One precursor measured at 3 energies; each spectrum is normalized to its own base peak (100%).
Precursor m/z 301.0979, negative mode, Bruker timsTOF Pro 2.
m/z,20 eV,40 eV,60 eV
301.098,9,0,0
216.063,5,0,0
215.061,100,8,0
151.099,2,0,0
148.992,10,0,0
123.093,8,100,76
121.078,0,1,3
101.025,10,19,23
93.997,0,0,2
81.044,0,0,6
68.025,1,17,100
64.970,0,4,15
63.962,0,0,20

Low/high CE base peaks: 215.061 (C7H11N4O2S-) / 68.025 (C2H2N3-).
1. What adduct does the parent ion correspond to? [M-H]-
2. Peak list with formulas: 215.061 C7H11N4O2S-, 123.093 C7H11N2-, 68.025 C2H2N3-, 64.970 HO2S-, 63.962 O2S-
3. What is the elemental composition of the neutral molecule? C11H18N4O4S
4. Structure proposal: n1ccn(C2CCCN(S(=O)(=O)CCCC(=O)O)C2)n1
